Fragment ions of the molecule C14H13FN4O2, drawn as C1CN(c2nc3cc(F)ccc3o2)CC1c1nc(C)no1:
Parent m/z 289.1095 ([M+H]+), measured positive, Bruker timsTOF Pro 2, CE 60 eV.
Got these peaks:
abundant (> 30 %) at m/z 83.029, 95.030, 108.025 [C6H3FN+], 111.025, 133.046, 136.020 [C7H3FNO+], 138.035 [C7H5FNO+], 165.046 [C8H6FN2O+], 188.051 [C11H7FNO+].
less abundant (5–30 %) at m/z 122.041, 123.037 [C6H4FN2+], 137.027, 150.036 [C8H5FNO+], 153.046 [C7H6FN2O+], 187.067 [C11H8FN2+], 215.062.
Collision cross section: 165.7
